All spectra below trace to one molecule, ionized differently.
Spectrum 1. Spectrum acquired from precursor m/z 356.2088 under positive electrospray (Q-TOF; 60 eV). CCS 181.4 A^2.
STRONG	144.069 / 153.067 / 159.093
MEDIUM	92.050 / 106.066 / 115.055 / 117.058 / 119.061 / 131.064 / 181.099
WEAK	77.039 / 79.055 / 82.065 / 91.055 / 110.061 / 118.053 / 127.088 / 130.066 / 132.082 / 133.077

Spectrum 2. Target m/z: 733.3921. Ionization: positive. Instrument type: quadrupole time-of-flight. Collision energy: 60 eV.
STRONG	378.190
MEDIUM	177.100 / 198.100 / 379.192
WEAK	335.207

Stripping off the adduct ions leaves 355.2015 from 356.2088 as [M+H]+, 355.2014 from 733.3921 as [2M+Na]+.
Q: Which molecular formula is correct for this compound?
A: C19H25N5O2
Q: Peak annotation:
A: from the [M+H]+ precursor, 159.093 C10H11N2+, 153.067 C7H9N2O2+, 144.069 C9H8N2+, 119.061 C7H7N2+, 92.050 C6H6N+
Q: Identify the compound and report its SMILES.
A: Cn1nc(CCNC(=O)N2CC(NC(=O)C3CCC3)C2)c2ccccc21
